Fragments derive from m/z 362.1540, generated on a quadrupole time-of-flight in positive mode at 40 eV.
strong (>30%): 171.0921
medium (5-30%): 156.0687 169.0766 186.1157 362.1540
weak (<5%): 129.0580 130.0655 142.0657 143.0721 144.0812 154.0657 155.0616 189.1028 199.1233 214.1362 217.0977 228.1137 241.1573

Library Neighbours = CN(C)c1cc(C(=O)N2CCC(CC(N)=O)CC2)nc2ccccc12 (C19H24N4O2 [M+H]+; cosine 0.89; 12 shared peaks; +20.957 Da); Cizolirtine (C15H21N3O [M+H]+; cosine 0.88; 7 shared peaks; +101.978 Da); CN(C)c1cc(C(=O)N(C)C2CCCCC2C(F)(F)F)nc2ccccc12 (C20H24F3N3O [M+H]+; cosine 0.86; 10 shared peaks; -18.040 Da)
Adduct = [M+H]+
Candidate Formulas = C10H25ClFN7O2S (+1.2 ppm), C18H23N3O3S (+2.0 ppm), C17H26Cl2FN3 (-5.7 ppm), C20H21F2NO3 (-6.2 ppm); 78 CHNOPSFCl formulas within 10 ppm
Formula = C18H23N3O3S
Precursor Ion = C18H24N3O3S+
Smiles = CN(C)c1cc(C(=O)N2CCS(=O)(=O)C(C)(C)C2)nc2ccccc12
Name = 4-[4-(dimethylamino)quinoline-2-carbonyl]-2,2-dimethyl-1lambda6-thiomorpholine-1,1-dione
